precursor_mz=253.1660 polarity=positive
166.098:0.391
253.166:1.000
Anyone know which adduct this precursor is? [M+H]+
What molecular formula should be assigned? C12H20N4O2
Key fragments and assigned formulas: 166.098 C8H12N3O+
Can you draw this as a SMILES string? COc1c(C)ncnc1N1CCN(CCO)CC1
Instrument: Orbitrap ID-X
Collision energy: NCE 15%
